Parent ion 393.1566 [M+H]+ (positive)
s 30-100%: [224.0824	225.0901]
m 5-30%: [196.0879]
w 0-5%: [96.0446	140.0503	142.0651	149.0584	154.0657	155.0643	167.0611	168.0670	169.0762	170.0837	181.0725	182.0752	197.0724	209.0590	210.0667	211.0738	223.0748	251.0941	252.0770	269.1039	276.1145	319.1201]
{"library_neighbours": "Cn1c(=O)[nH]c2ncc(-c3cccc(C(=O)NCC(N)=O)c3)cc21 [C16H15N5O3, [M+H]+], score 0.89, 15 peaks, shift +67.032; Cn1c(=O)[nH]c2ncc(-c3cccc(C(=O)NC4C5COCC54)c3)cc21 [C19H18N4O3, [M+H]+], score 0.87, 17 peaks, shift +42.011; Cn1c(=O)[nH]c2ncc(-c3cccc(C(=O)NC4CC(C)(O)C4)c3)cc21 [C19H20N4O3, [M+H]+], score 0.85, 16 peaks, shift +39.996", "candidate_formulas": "C21H20N4O4 (+2.2 ppm), C13H30ClFN4O2S2 (+2.7 ppm), C20H31Cl2FS (-3.7 ppm), C11H26F2N6O3S2 (+4.4 ppm); 139 CHNOPSFCl formulas within 10 ppm", "formula": "C21H20N4O4", "fragments": "269.1039 C14H13N4O2+; 251.0941 C14H11N4O+; 224.0824 C13H10N3O+; 210.0667 C12H8N3O+; 196.0879 C12H10N3+", "smiles": "COCC(NC(=O)c1cccc(-c2c[nH]c3nc(=O)n(C)c-3c2)c1)c1ccco1", "instrument": "Bruker timsTOF Pro 2", "collision_energy": "60 eV", "ccs": "211.7"}
